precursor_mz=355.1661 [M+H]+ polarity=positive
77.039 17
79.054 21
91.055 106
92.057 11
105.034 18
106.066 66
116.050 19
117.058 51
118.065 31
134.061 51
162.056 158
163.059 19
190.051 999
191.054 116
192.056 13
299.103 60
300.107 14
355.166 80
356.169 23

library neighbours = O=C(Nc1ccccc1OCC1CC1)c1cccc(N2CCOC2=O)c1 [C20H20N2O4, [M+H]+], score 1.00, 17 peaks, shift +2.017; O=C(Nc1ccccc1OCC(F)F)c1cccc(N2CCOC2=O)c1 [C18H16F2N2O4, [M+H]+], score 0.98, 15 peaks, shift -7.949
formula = C20H22N2O4
smiles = CC(C)(C)c1ccc(O)c(NC(=O)c2cccc(N3CCOC3=O)c2)c1
instrument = Bruker timsTOF Pro 2
collision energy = 20/40/60 eV combined
ccs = 191.4
